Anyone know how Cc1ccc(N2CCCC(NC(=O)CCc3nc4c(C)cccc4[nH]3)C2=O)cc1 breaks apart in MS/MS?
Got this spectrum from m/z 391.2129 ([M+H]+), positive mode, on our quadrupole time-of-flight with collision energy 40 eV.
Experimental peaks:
70.0653|0.02 = C4H8N+, 145.0767|0.19 = C9H9N2+, 159.0921|0.05 = C10H11N2+, 160.1127|0.27 = C11H14N+, 171.0924|0.03 = C11H11N2+
187.0873|1.00 = C11H11N2O+, 187.1240|0.02 = C12H15N2+, 205.1343|0.06 = C12H17N2O+
